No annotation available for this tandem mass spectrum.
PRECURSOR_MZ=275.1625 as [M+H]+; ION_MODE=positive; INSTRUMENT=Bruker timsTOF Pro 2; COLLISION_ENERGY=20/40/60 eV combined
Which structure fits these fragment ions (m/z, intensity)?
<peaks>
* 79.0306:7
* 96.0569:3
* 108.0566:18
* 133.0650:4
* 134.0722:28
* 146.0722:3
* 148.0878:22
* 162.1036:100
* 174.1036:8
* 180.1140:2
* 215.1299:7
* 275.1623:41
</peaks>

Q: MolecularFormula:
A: C13H18N6O
Q: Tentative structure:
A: COCc1n[nH]c(C2CCCCN2c2ncccn2)n1
